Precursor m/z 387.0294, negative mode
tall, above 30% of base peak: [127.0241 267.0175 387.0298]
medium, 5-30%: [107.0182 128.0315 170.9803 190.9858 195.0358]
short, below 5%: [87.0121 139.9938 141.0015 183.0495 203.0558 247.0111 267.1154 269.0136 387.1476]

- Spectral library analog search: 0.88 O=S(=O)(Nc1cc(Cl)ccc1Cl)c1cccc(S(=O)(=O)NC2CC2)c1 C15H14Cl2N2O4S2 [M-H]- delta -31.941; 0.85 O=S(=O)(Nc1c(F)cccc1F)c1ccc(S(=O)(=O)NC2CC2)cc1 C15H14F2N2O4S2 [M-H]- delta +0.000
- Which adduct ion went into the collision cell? [M-H]-
- MolecularFormula: C15H14F2N2O4S2
- Give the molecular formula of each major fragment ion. 128.0315 C6H4F2N-
- m/z 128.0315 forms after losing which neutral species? C9H9NO4S2
- Inferred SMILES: O=S(=O)(Nc1c(F)cccc1F)c1cccc(S(=O)(=O)NC2CC2)c1
- Which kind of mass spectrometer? Bruker timsTOF Pro 2
- Collision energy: 20/40/60 eV combined
- Collision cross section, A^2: 177.3
